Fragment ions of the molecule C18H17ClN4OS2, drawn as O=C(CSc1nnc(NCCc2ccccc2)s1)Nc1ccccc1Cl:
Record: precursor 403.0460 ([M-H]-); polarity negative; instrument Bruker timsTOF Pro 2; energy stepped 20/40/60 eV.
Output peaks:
| m/z | rel. int. |
|---|---|
| 126.011 | 7 |
| 130.962 | 9 |
| 143.969 | 21 |
| 145.077 | 7 |
| 198.987 | 19 |
| 199.994 | 11 |
| 235.025 | 100 |
| 403.047 | 29 |
Ion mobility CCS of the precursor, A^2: 197.9
